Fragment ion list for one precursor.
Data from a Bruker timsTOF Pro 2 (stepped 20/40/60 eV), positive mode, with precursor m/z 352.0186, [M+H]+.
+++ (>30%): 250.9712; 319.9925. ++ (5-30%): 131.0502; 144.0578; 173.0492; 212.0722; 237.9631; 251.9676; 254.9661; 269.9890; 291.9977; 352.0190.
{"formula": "C15H14BrNO4", "smiles": "C=CCc1c(C(=O)OC)ccc(Br)c1OCc1ccon1", "name": "methyl 4-bromo-3-[(1,2-oxazol-3-yl)methoxy]-2-(prop-2-en-1-yl)benzoate"}
